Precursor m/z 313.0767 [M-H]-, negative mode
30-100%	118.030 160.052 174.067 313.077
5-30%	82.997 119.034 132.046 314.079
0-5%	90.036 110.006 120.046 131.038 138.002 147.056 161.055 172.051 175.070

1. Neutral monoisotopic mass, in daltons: 314.0837
2. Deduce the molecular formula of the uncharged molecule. C15H14N4O2S
3. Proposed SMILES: O=C(COc1cccc(-c2nnc[nH]2)c1)NCc1cccs1
4. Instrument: Bruker timsTOF Pro 2
5. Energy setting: stepped 20/40/60 eV
6. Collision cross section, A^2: 180.6
